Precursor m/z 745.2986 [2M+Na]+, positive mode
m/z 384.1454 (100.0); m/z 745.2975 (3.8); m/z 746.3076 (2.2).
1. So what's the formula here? C17H20FN5O3
2. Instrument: Bruker timsTOF Pro 2
3. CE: 20 eV
4. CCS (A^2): 288.6
